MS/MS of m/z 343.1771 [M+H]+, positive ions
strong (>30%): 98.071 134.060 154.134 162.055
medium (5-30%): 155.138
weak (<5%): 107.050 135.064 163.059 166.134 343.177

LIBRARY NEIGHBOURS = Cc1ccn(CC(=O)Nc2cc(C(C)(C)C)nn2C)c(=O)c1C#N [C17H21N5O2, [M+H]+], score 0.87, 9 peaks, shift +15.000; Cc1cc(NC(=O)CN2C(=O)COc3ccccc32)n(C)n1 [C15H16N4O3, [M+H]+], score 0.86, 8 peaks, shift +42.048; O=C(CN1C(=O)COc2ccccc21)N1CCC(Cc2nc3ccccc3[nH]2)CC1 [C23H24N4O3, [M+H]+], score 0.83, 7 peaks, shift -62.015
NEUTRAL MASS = 342.1692
FORMULA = C18H22N4O3
FRAGMENTS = 166.134 C9H16N3+, 162.055 C9H8NO2+, 154.134 C8H16N3+, 134.060 C8H8NO+, 98.071 C4H8N3+
SMILES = Cn1nc(C(C)(C)C)cc1NC(=O)CN1C(=O)COc2ccccc21
INSTRUMENT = Bruker timsTOF Pro 2
COLLISION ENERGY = 40 eV
CCS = 188.5
